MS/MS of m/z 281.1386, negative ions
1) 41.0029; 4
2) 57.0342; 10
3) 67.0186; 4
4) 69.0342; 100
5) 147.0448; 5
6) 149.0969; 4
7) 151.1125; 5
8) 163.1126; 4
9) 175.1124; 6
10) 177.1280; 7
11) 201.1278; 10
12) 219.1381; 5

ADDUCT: [M-H]-
CANDIDATE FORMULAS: C9H23N4O4P (+0.7 ppm), C8H19FN6O4 (+2.5 ppm), C15H22O5 (-3.0 ppm); 8 CHNOPSFCl formulas within 5 ppm
FORMULA: C15H22O5
PRECURSOR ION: C15H21O5-
FRAGMENTS: 201.1278 C14H17O-, 177.1280 C12H17O-, 175.1124 C12H15O-, 69.0342 C4H5O-, 57.0342 C3H5O-
CLASS: Lipids and lipid-like molecules > Prenol lipids > Terpene lactones
NP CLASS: Terpenoids / Sesquiterpenoids / Lactarane sesquiterpenoids
NAME: Lactarolide a
SMILES: CC1(C)CC2C(O)C3=C(CC(C)(O)C2C1)C(=O)OC3O
REPORTED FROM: Lactarius scrobiculatus, Lactarius pallidus, Lactarius blennius
INSTRUMENT: Orbitrap ID-X
COLLISION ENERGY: NCE 60%
